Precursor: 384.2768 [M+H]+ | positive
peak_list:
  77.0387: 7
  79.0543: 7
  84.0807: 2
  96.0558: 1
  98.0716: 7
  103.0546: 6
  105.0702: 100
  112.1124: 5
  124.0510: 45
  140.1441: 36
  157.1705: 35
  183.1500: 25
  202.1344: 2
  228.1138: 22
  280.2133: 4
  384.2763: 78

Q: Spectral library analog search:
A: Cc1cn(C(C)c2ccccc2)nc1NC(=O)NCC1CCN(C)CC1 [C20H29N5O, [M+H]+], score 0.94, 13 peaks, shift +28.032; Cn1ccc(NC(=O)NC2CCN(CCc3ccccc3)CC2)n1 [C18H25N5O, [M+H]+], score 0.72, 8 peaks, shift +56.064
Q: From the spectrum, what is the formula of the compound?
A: C22H33N5O
Q: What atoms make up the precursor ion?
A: C22H34N5O+
Q: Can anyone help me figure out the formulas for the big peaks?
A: 183.1500 C10H19N2O+, 157.1705 C9H21N2+, 140.1441 C9H18N+, 124.0510 C5H6N3O+, 105.0702 C8H9+
Q: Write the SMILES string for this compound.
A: CCN1CCC(CCNC(=O)Nc2nn(C(C)c3ccccc3)cc2C)CC1
Q: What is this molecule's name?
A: 1-[2-(1-ethylpiperidin-4-yl)ethyl]-3-[4-methyl-1-(1-phenylethyl)-1H-pyrazol-3-yl]urea
Q: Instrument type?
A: Bruker timsTOF Pro 2
Q: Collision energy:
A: 20/40/60 eV combined
Q: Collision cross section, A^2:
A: 199.6
